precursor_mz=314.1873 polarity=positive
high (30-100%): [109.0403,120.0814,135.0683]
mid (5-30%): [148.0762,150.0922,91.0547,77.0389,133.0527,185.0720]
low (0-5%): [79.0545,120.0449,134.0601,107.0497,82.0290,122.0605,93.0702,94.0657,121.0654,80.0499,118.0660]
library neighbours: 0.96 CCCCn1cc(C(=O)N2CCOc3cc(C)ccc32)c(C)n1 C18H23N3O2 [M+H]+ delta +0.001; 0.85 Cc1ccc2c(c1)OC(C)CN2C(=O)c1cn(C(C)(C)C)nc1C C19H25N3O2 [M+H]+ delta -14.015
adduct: [M+H]+
neutral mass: 313.1790
formula: C18H23N3O2
fragments: 135.0683 C8H9NO+; 120.0814 C8H10N+; 109.0403 C5H5N2O+
groups: amide, benzene ring, pyrazole
smiles: n1(C(C)(C)C)ncc(C(=O)N2CCOc3cc(C)ccc32)c1C
instrument: Bruker timsTOF Pro 2
collision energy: 60 eV
ccs: 176.6
